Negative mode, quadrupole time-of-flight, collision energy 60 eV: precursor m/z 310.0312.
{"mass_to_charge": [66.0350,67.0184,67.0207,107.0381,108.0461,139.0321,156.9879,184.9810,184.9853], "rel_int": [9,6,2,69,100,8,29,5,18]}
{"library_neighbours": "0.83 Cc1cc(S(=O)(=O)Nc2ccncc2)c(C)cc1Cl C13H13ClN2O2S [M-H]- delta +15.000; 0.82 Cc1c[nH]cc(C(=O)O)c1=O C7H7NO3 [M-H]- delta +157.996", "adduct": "[M-H]-", "formula": "C14H14ClNO3S", "precursor_ion": "C14H13ClNO3S-", "fragments": "156.9879 C7H6ClS-, 108.0461 C6H6NO-, 107.0381 C6H5NO-", "smiles": "Cc1cc(S(=O)(=O)Nc2cccc(O)c2)c(C)cc1Cl"}
